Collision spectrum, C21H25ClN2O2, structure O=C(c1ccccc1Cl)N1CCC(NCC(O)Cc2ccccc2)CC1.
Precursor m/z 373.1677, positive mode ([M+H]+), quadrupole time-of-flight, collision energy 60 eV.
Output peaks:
* 75.023 / 5 "C6H3+"
* 91.055 / 12 "C7H7+"
* 111.000 / 42 "C6H4Cl+"
* 138.995 / 100 "C7H4ClO+"
CCS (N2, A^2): 187.0
